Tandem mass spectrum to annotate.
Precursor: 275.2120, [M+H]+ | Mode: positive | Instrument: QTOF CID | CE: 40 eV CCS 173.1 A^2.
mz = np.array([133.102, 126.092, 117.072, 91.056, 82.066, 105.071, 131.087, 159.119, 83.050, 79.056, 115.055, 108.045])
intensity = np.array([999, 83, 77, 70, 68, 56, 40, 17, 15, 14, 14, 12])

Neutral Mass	274.2045
Precursor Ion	C17H27N2O+
Fragments	133.102 C10H13+, 126.092 C7H12NO+, 117.072 C9H9+
Diagnostic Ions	91.056 = benzyl/tropylium
Formula	C17H26N2O
Rdbe	6
Groups	amide; secondary amine; benzene ring; piperidine
Smiles	Cc1cc(C)c(CNC(=O)CC2CCNCC2)c(C)c1
